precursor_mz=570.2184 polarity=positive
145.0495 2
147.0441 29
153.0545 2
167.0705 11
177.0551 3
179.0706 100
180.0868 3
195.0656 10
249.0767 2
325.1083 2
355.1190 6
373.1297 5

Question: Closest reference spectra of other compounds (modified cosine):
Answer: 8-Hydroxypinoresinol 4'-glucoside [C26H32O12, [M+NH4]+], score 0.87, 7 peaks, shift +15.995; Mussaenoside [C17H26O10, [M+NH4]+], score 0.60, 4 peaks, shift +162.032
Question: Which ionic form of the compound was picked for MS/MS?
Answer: [M+NH4]+
Question: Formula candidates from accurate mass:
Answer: C33H29ClF4O (+0.5 ppm), C26H32O13 (+0.5 ppm), C21H32F4O12 (+2.9 ppm), C22H37ClF4N2O3S2 (-4.4 ppm); 293 CHNOPSFCl formulas within 5 ppm
Question: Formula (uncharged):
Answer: C26H32O13
Question: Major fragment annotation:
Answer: 355.1190 C20H19O6+, 195.0656 C10H11O4+, 179.0706 C10H11O3+, 167.0705 C9H11O3+, 147.0441 C9H7O2+
Question: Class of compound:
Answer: Lignans, neolignans and related compounds / Lignan glycosides
Question: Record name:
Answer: Prinsepiol-4-O-Beta-D-Glucopyranoside
Question: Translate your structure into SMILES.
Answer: c1(OC2OC(CO)C(O)C(O)C2O)ccc(C2OCC3(O)C(c4ccc(O)c(OC)c4)OCC23O)cc1OC
Question: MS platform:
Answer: Orbitrap ID-X
Question: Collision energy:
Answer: NCE 20
